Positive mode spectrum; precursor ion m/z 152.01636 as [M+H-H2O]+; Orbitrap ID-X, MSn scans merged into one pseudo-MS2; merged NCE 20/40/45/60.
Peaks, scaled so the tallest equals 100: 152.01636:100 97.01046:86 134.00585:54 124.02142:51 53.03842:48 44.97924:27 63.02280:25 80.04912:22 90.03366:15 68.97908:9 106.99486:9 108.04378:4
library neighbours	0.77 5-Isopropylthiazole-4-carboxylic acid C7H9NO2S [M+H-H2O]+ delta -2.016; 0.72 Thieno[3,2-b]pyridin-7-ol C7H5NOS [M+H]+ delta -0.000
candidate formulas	C7H7NO2S (-0.6 ppm), C5HF2N5 (-2.1 ppm)
formula	C7H7NO2S
fragments	134.00585 C7H4NS+, 124.02142 C6H6NS+, 106.99486 C6H3S+, 68.97908 C3HS+
neutral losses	H2O (water) to 134.00585, CO (carbon monoxide) to 124.02142
groups	carboxylic acid, thiazole
smiles	O=C(O)c1ncsc1C1CC1
